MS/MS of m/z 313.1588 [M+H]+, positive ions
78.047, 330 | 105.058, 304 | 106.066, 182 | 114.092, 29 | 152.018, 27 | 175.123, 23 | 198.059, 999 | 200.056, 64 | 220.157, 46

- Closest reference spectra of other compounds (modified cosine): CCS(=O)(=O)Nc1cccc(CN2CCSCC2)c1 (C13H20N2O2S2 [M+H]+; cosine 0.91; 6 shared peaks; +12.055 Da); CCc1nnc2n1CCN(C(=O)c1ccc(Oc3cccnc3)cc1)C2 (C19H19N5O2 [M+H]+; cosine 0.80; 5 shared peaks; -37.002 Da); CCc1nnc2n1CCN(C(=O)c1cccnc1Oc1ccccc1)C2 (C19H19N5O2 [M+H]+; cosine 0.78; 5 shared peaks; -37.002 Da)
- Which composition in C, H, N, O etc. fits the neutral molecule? C15H24N2O3S
- Report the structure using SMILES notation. CCS(=O)(=O)Nc1cccc(CN2CC(C)OC(C)C2)c1
- MS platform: Bruker timsTOF Pro 2
- Collision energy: 40 eV
- Collision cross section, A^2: 173.5
